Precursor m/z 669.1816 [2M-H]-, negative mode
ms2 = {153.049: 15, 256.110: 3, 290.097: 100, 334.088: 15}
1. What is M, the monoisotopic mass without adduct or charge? 335.0940
2. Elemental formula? C15H17N3O4S
3. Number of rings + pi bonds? 9
4. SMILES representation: Cc1noc(C)c1CC(=O)N1CCCC1c1nc(C(=O)O)cs1
5. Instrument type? Bruker timsTOF Pro 2
6. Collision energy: 40 eV
7. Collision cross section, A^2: 239.7
